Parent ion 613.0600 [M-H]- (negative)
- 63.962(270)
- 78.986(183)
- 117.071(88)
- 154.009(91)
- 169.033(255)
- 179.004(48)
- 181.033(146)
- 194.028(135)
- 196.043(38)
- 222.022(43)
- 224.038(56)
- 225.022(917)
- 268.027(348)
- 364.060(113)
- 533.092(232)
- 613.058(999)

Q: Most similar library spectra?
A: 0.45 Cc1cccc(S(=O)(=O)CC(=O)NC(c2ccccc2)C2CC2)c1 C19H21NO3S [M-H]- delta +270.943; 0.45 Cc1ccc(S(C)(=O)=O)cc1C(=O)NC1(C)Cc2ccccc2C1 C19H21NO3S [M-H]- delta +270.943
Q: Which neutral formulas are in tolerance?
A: C30H15N8O4PS (-0.3 ppm), C29H24Cl2N2O7S (-1.4 ppm), C28H10N10O8 (-1.7 ppm), C18H19ClF3N8O9P (+3.2 ppm); 578 CHNOPSFCl formulas within 5 ppm
Q: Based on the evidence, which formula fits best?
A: C29H24Cl2N2O7S
Q: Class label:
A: Carboxylic acids and derivatives / Amino acids, peptides, and analogues
Q: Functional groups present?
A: carboxylic acid, amide, sulfone, benzene ring, furan, aryl chloride
Q: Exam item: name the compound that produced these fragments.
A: Lifitegrast
Q: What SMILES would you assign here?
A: CS(=O)(=O)c1cccc(CC(NC(=O)c2c(Cl)cc3c(c2Cl)CCN(C(=O)c2ccc4ccoc4c2)C3)C(=O)O)c1
Q: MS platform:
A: Orbitrap ID-X
Q: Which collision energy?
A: merged NCE 20/30/60
